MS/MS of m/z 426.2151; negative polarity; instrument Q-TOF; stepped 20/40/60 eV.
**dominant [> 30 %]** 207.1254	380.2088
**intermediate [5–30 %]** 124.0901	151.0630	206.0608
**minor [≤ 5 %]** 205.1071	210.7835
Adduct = [M+HCOO]-
Formula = C21H27N5O2
Name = N-[cyclopropyl(phenyl)methyl]-4-[(4-methoxypyrimidin-2-yl)amino]piperidine-1-carboxamide
Smiles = COc1ccnc(NC2CCN(C(=O)NC(c3ccccc3)C3CC3)CC2)n1
